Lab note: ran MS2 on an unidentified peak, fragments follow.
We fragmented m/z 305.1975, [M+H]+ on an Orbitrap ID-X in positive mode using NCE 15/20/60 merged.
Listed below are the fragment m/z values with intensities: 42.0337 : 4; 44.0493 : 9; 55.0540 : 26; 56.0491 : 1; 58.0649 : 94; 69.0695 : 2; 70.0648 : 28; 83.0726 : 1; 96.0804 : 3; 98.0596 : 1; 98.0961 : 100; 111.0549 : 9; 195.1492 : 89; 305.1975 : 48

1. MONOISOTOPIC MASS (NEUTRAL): 304.1899
2. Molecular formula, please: C16H24N4O2
3. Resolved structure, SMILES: n1cc(C)cnc1OC1CCN(CC2CC(=O)N(C)C2)CC1
